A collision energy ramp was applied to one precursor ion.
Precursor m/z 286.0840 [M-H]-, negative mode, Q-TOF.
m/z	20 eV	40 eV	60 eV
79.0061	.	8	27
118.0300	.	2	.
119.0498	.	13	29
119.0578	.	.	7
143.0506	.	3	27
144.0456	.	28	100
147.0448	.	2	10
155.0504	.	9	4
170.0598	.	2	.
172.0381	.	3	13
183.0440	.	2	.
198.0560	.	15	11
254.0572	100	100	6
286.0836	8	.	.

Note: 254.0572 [C13H8N3O3-] is the top peak at low CE, replaced by 144.0456 [C9H6NO-] once the energy is high.
fragments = 254.0572 C13H8N3O3-; 147.0448 C9H7O2-; 144.0456 C9H6NO-; 119.0498 C8H7O-; 79.0061 C4HNO-
formula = C14H13N3O4
smiles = COC(=O)c1n[nH]cc1NC(=O)c1ccc2c(c1)CCO2
